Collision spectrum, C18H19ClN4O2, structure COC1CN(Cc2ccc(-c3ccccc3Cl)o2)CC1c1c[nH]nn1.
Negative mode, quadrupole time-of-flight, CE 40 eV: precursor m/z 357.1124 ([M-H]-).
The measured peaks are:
5-30%: 106.0409 [C5H4N3-] 107.0487 109.0279 124.0506 [C5H6N3O-] 133.0514 [C6H5N4-] 145.0518 [C7H5N4-] 357.1142 [C18H18ClN4O2-]
>30%: 108.0564 [C5H6N3-] 135.0667 [C6H7N4-] 167.0935 [C7H11N4O-] 204.0222 [C11H7ClNO-] 325.0876 [C17H14ClN4O-]
